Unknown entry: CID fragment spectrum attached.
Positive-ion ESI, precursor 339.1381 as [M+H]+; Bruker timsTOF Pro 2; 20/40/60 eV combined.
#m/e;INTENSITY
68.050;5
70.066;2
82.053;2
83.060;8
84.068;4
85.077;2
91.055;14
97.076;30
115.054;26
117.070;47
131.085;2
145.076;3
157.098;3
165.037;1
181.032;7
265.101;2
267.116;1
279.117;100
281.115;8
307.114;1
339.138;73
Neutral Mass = 338.1300
Precursor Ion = C16H23N2O4S+
Fragments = 279.117 C14H19N2O2S+, 117.070 C9H9+, 115.054 C9H7+, 97.076 C5H9N2+, 91.055 C7H7+
Diagnostic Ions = 91.055 = benzyl/tropylium
Formula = C16H22N2O4S
Rdbe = 7
Groups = amide; methoxy; sulfonamide; benzene ring; piperazine
Smiles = COCC(=O)N1CCN(S(=O)(=O)c2ccc3c(c2)CCC3)CC1
